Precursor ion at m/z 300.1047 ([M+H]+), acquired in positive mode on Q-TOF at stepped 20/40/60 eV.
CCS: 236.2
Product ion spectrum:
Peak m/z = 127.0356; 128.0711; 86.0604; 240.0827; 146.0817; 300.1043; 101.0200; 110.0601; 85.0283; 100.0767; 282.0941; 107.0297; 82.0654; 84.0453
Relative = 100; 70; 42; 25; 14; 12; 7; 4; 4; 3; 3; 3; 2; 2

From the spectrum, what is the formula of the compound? C14H15F2NO4
Connectivity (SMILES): c1ccc(CC(=O)N2CCOC(CC(=O)O)C2)c(F)c1F
